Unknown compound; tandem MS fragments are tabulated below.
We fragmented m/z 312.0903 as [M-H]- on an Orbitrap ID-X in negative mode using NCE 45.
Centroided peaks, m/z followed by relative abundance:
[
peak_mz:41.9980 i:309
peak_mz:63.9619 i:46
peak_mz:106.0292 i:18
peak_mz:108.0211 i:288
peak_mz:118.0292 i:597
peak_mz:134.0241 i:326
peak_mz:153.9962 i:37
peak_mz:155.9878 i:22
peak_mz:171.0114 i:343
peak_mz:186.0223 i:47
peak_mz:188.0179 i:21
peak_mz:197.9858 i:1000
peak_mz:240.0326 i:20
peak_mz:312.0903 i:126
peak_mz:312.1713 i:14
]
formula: C14H19NO5S
smiles: COc1ccc(S(=O)(=O)NC(=O)C(C)OCC2CC2)cc1
